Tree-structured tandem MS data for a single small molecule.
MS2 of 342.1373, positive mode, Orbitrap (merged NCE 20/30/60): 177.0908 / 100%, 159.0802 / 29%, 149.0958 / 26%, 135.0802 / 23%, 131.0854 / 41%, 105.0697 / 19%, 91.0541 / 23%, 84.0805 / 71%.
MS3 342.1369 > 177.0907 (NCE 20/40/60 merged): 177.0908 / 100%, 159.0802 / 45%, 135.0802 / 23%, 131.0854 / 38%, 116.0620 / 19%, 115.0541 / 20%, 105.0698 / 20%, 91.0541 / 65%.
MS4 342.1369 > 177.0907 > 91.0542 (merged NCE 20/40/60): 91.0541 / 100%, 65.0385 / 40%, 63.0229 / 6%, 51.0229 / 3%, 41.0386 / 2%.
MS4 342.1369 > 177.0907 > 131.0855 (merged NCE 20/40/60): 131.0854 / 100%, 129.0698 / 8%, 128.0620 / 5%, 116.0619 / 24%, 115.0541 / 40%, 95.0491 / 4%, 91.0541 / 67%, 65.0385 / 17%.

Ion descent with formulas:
C16H24NO5S+ -(C5H11NO3S)-> C11H13O2+ -(CH2O2)-> C10H11+
adduct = [M+H]+
formula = C16H23NO5S
smiles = C1COCC1N(C)S(=O)(=O)c1c(C)cc(C)c(CC(=O)O)c1C
